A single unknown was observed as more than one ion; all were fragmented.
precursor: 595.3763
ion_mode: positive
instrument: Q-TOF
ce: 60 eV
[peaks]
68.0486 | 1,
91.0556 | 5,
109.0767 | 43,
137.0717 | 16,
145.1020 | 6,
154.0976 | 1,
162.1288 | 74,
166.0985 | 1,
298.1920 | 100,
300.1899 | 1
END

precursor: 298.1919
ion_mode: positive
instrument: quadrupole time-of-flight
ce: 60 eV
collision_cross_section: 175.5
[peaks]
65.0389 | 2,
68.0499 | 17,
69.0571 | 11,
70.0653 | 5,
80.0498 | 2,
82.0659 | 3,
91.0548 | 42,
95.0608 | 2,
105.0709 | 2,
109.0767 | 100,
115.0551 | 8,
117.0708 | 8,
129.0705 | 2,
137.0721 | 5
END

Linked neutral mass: 297.1845 from 595.3763 as [2M+H]+, 297.1846 from 298.1919 as [M+H]+
Provide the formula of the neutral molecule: C18H23N3O
Top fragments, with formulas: from the [M+H]+ precursor, 115.0551 C9H7+; 109.0767 C6H9N2+; 91.0548 C7H7+; 69.0571 C4H7N+; 68.0499 C4H6N+
Assigned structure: Cc1n[nH]c(C)c1CC(=O)N1CCCC1Cc1ccccc1
